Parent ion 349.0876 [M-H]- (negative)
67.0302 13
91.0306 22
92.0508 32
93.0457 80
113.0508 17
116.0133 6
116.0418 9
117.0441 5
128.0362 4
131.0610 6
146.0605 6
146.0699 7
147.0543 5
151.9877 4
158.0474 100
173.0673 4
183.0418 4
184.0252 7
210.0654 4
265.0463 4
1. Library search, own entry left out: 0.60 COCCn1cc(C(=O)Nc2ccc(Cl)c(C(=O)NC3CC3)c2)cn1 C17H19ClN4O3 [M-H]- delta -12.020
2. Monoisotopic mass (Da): 350.0946
3. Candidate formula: C16H16ClFN4O2
4. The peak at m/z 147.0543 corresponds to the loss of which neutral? C8H8ClFN2O
5. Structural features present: amide, benzene ring, pyrazole, aryl chloride
6. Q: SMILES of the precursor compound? O=C(Nc1ccc(Cl)c(C(=O)NC2CC2)c1)c1cnn(CCF)c1
7. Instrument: Bruker timsTOF Pro 2
8. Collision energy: 60 eV
9. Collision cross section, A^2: 191.6
